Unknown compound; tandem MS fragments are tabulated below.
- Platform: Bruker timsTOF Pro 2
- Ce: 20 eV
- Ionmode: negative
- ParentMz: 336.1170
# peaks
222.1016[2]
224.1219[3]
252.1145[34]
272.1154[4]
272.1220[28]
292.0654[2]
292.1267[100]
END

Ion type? [M-H]-
Precursor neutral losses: CO2 (carbon dioxide) to 292.1267
Formula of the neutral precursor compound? C16H17F2N3O3
Detected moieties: carboxylic acid; amide; benzene ring; pyrazole
Canonical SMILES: Cn1ncc(C(=O)Nc2ccc(C(C)(C)C(=O)O)cc2)c1C(F)F
